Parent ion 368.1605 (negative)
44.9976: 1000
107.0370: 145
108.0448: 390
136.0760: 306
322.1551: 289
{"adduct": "[M+HCOO]-", "neutral_mass": "323.1634", "formula": "C19H21N3O2", "smiles": "CCOc1ccccc1NC(=O)Nc1cn(CC)c2ccccc12", "instrument": "Orbitrap ID-X", "collision_energy": "stepped or merged NCE 15/20/60"}
